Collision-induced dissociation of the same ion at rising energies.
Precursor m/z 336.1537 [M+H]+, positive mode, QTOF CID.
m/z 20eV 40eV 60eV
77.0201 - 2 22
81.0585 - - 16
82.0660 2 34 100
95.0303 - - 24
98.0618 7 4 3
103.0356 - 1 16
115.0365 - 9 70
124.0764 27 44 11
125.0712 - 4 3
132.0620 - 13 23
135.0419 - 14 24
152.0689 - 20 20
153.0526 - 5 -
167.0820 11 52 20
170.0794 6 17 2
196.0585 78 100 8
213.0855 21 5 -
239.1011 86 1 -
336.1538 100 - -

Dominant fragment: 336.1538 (C14H21F3N3O3+) at low energy, 82.0660 (C5H8N+) at high energy.
{"fragments": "239.1011 C9H14F3N2O2+; 213.0855 C7H12F3N2O2+; 196.0585 C7H9F3NO2+; 170.0794 C6H11F3NO+; 167.0820 C8H11N2O2+; 152.0689 C6H9F3N+; 135.0419 C6H6F3+; 132.0620 C6H8F2N+", "formula": "C14H20F3N3O3", "smiles": "Cc1noc(C)c1C(C)NC(=O)N1CCC(O)(C(F)(F)F)CC1"}
